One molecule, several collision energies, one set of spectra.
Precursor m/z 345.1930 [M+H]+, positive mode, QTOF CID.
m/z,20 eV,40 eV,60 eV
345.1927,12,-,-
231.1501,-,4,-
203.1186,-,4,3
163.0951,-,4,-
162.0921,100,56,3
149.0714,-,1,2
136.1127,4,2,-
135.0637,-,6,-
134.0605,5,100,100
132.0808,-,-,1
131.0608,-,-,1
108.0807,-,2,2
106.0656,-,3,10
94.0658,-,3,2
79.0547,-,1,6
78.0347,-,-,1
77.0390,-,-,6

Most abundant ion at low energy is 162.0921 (C10H12NO+); at high energy it is 134.0605 (C8H8NO+).
Which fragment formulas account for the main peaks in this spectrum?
162.0921 C10H12NO+, 134.0605 C8H8NO+, 106.0656 C7H8N+
Assigned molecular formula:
C18H24N4O3
SMILES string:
Cn1cc(OC2COCC2NC(=O)c2ccn(C)c2C2CCC2)cn1
